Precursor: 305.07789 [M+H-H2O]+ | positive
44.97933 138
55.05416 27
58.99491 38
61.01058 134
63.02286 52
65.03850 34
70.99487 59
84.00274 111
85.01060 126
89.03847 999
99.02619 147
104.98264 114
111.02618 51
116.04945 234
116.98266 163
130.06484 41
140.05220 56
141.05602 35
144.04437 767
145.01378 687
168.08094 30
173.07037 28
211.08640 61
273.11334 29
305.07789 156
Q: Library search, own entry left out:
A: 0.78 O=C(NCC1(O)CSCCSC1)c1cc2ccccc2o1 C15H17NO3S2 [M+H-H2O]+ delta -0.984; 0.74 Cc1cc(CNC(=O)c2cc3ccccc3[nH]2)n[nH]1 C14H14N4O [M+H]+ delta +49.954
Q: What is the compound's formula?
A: C15H18N2O2S2
Q: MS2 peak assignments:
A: 145.01378 C6H9S2+; 144.04437 C9H6NO+; 116.98266 C4H5S2+; 116.04945 C8H6N+; 99.02619 C5H7S+; 85.01060 C4H5S+; 61.01058 C2H5S+; 44.97933 CHS+
Q: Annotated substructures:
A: amide, alcohol, thioether, benzene ring, indole
Q: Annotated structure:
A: O=C(NCC1(O)CSCCSC1)c1cc2ccccc2[nH]1
Q: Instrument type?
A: Orbitrap ID-X, MSn scans merged into one pseudo-MS2
Q: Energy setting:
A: NCE 20/30/40/60 merged
